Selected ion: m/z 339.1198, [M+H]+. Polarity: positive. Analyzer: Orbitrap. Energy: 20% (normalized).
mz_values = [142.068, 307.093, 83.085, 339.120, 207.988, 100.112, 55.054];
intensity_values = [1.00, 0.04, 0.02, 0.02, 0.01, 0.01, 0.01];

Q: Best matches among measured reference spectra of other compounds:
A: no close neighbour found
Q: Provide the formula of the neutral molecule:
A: C16H22N2O2S2
Q: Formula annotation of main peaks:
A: 307.093 C15H19N2OS2+, 142.068 C7H12NS+
Q: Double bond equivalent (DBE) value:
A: 7
Q: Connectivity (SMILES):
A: COC(=O)c1c(NC(=S)N2CCCC(C)C2)sc2c1CCC2
